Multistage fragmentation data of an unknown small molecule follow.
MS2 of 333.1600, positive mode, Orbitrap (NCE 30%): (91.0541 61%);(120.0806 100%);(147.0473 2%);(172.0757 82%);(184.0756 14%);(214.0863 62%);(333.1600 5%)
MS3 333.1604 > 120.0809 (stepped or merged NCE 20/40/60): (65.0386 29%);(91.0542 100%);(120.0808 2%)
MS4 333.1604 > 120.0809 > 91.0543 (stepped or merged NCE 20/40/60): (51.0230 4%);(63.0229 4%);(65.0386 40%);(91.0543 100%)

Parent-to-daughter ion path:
C21H21N2O2+ -(C13H11NO2)-> C8H10N+ -(CH3N)-> C7H7+
Adduct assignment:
[M+H]+
Predicted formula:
C21H20N2O2
Compound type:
Benzoxazines
Best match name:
N-(2-benzyl-2,3-dihydro-1H-naphtho[1,2-e][1,3]oxazin-10-yl)acetamide
SMILES:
CC(=O)Nc1cccc2ccc3c(c12)CN(Cc1ccccc1)CO3
